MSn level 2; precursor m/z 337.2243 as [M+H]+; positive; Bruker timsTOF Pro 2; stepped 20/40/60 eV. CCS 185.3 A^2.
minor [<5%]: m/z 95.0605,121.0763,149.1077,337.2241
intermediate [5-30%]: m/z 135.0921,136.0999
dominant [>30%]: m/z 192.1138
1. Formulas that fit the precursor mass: C10H28N10OS (+0.6 ppm), C17H28N4O3 (+2.6 ppm), C15H30F2N4S (+3.3 ppm), C17H31ClF2N2 (+7.9 ppm); 18 CHNOPSFCl formulas within 10 ppm
2. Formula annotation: C17H28N4O3
3. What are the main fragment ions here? 192.1138 C10H14N3O+; 149.1077 C9H13N2+; 136.0999 C8H12N2+; 135.0921 C8H11N2+
4. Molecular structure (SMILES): CCOCC1CN(C(=O)NCC2CCCn3cc(C)nc32)CCO1
